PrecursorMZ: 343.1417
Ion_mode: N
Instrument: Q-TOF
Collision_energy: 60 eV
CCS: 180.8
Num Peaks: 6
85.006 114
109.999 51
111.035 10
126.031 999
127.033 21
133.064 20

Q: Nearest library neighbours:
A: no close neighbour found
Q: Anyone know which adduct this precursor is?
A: [M-H]-
Q: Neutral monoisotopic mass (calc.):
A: 344.1485
Q: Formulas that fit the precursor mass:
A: C17H26ClFN2S (+0.1 ppm), C17H20N4O4 (+1.5 ppm), C13H25FO9 (+2.1 ppm), C12H26F2N4OS2 (-7.7 ppm), C14H30Cl2N2OS (+9.8 ppm); 63 CHNOPSFCl formulas within 10 ppm
Q: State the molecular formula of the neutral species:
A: C17H20N4O4
Q: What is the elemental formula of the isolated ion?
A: C17H19N4O4-
Q: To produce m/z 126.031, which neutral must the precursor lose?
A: C13H15NO2
Q: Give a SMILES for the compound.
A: Cc1ccccc1C1CN(C(=O)c2n[nH]c(C)c2[N+](=O)[O-])C(C)CO1
